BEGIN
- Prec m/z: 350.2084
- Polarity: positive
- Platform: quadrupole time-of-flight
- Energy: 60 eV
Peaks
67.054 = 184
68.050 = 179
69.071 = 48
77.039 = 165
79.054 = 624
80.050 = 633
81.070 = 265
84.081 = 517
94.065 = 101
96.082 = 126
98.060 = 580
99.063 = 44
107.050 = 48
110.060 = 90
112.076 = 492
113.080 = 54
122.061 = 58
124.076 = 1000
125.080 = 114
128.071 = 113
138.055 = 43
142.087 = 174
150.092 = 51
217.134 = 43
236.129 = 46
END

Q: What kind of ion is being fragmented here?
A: [M+H]+
Q: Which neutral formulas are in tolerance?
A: C15H28FN3O5 (-0.5 ppm), C18H27N3O4 (+2.8 ppm), C15H28F5NO2 (-8.3 ppm); 29 CHNOPSFCl formulas within 10 ppm
Q: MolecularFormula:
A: C18H27N3O4
Q: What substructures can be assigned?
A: carboxylic acid; amide; urea; piperidine; pyrrolidine
Q: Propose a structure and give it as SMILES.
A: O=C(O)C1CC2CCC1N2C(=O)C1CCN(C(=O)N2CCCC2)CC1
